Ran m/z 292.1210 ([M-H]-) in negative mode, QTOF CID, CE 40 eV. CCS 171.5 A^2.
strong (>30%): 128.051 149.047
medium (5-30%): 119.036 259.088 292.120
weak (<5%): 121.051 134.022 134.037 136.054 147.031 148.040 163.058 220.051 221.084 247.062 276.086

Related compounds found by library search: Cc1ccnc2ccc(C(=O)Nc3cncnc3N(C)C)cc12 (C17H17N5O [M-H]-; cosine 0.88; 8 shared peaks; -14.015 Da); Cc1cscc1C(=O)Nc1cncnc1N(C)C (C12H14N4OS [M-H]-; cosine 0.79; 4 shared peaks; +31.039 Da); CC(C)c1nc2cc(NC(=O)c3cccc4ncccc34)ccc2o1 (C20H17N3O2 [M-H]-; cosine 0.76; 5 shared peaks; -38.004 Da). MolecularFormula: C16H15N5O. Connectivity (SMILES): CN(C)c1ncncc1NC(=O)c1ccc2ncccc2c1. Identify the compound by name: N-[4-(dimethylamino)pyrimidin-5-yl]quinoline-6-carboxamide.
